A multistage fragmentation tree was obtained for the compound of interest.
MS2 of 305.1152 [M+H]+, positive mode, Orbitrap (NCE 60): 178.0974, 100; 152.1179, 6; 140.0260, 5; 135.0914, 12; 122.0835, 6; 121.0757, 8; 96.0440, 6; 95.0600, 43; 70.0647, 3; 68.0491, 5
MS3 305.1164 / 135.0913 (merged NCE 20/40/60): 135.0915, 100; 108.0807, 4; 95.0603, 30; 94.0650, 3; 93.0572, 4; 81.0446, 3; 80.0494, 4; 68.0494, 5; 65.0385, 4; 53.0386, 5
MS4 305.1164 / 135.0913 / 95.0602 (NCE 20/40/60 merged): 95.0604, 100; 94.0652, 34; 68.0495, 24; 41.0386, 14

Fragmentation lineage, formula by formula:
C15H18ClN4O+, minus C7H7ClN2O gives C8H11N2+, minus C3H4 gives C5H7N2+
FORMULA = C15H17ClN4O
SMILES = Cc1cnn(CC2CN(C(=O)Nc3ccccc3Cl)C2)c1
